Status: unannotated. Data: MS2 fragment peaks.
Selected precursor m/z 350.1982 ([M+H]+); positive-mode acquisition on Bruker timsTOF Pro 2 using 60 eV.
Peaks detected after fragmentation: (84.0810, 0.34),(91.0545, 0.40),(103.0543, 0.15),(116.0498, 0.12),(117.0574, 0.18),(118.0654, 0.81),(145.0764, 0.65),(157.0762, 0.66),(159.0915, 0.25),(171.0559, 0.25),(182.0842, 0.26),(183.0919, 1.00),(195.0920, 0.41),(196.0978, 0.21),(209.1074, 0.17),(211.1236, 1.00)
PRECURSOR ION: C20H24N5O+
FRAGMENTS: 211.1236 C14H15N2+, 195.0920 C13H11N2+, 183.0919 C12H11N2+, 182.0842 C12H10N2+, 157.0762 C10H9N2+, 145.0764 C9H9N2+, 118.0654 C8H8N+, 84.0810 C5H10N+
FORMULA: C20H23N5O
RDBE: 12
GROUPS: amide; benzene ring; piperidine; imidazole
SMILES: c1nccn1CCC(=O)N1CCCCC1c1nc(-c2ccccc2)c[nH]1
